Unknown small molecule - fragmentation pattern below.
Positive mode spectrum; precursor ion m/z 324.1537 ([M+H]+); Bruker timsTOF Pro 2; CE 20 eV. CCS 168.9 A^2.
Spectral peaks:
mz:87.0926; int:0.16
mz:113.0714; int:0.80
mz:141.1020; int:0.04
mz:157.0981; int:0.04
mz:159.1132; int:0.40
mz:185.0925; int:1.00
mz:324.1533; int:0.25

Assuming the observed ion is [M+H]+, M is 324.1537 - 1.0073 = 323.1464 Da.
Of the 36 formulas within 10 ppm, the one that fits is C13H20F3N3O3 (+2.3 ppm, RDBE 4).
Identify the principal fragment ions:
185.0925 C8H13N2O3+, loss of C5H8F3N
159.1132 C7H15N2O2+, loss of C6H6F3NO
157.0981 C7H13N2O2+, loss of C6H8F3NO
141.1020 C7H13N2O+, loss of C6H8F3NO2
113.0714 C5H9N2O+, loss of C8H12F3NO2
87.0926 C4H11N2+, loss of C9H10F3NO3
So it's CC(O)C(=O)N1CCN(C(=O)NC(C2CC2)C(F)(F)F)CC1, which fits C13H20F3N3O3.
